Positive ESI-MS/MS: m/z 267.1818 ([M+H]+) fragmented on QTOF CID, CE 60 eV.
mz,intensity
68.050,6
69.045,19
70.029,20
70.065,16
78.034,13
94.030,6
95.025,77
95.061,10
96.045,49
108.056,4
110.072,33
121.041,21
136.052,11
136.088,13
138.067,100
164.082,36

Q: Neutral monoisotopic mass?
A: 266.1743
Q: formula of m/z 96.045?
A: C5H6NO+
Q: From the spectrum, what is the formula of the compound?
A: C13H22N4O2
Q: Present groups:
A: methoxy, tertiary amine, aniline nitrogen, piperazine, pyrimidine
Q: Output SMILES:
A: CCOc1ccnc(N2CCN(CCOC)CC2)n1
